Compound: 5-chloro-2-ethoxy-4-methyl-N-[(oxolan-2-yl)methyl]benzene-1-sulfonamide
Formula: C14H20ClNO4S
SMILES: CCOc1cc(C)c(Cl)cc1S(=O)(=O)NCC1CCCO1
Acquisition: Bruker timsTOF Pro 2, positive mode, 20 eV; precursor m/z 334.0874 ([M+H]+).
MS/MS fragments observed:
- Major [>30%]: 84.0809 / 85.0648 / 164.0383 / 188.9779 / 233.0042
- Moderate [5-30%]: 109.9910 / 334.0883
